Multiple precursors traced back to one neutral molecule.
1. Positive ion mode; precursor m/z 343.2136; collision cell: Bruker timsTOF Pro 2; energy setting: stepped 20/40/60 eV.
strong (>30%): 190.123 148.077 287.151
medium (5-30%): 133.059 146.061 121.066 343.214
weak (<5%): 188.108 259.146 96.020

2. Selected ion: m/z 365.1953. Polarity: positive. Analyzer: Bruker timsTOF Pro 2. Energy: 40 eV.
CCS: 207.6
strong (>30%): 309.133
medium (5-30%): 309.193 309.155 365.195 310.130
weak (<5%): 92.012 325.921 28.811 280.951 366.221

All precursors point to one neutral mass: 342.2063 from 343.2136 as [M+H]+; 342.2061 from 365.1953 as [M+Na]+.
Q: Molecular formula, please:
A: C19H26N4O2
Q: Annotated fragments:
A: from the [M+H]+ precursor, 287.151 C15H19N4O2+; 190.123 C12H16NO+; 148.077 C9H10NO+; 146.061 C9H8NO+; 121.066 C8H9O+
Q: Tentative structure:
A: CCCOc1ccc2c(c1)CCN(C(=O)c1cn(C(C)(C)C)nn1)C2
